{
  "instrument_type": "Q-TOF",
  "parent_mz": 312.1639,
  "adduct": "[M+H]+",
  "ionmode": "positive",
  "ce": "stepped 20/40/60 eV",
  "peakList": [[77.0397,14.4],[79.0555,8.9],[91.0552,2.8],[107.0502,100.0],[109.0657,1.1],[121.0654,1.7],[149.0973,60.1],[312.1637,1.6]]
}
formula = C16H25NO3S
groups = tertiary amine; benzene ring
smiles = CCN(Cc1ccccc1OC(C)C)C1CCS(=O)(=O)C1
